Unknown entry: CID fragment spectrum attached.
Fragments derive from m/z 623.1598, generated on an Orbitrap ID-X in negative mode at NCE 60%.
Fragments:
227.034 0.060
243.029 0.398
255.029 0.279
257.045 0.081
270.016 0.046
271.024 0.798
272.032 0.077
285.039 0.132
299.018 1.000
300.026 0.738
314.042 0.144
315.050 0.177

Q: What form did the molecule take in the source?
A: [M-H]-
Q: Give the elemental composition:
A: C28H32O16
Q: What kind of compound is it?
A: Flavonoids / Flavonoid glycosides
Q: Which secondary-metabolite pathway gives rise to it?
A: Shikimates and Phenylpropanoids > Flavonoids > Flavonols
Q: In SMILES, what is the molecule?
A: COc1cc(-c2oc3cc(O)cc(O)c3c(=O)c2OC2OC(COC3OC(C)C(O)C(O)C3O)C(O)C(O)C2O)ccc1O
Q: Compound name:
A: Narcissoside
